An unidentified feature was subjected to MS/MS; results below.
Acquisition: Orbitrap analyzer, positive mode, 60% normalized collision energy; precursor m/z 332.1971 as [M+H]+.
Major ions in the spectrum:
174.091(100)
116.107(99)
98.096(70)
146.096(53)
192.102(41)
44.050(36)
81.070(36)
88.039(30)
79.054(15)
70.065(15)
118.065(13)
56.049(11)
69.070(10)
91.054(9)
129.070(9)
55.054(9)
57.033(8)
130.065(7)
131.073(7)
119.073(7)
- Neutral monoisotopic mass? 331.1896
- What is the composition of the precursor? C18H26N3O3+
- Main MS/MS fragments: 174.091 C11H12NO+; 116.107 C6H14NO+; 98.096 C6H12N+
- What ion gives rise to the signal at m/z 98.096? C6H12N+
- Precursor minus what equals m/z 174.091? C7H14N2O2
- What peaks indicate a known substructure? 91.054 = benzyl/tropylium, 70.065 = pyrrolinium (proline/pyrrolidine immonium)
- What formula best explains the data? C18H25N3O3
- What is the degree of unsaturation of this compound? 8
- Which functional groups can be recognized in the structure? lactam, alcohol, urea, benzene ring, piperidine
- Any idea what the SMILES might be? O=C(NCc1cccc(N2CCCC2=O)c1)N1CCCC(CO)C1
